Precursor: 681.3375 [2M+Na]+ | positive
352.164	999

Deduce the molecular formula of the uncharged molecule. C18H23N3O3. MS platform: Bruker timsTOF Pro 2. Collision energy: 40 eV. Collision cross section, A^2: 263.7.
